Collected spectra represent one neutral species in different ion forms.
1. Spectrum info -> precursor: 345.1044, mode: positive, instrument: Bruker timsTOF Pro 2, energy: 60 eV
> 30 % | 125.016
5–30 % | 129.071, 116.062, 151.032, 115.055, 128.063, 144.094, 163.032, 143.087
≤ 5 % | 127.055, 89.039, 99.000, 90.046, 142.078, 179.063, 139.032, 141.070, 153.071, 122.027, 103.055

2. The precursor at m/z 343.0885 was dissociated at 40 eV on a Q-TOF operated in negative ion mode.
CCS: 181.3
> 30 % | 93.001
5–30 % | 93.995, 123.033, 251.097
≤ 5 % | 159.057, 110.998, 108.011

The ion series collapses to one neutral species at 344.0971 from 345.1044 as [M+H]+; 344.0958 from 343.0885 as [M-H]-.
1. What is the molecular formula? C15H21ClN2O3S
2. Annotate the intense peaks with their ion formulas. from the [M-H]- precursor, 251.097 C13H16ClN2O-, 93.001 C2H5O2S-
3. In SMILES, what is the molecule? O=C(CNS(=O)(=O)CC)N1CCCCC1c1cccc(Cl)c1
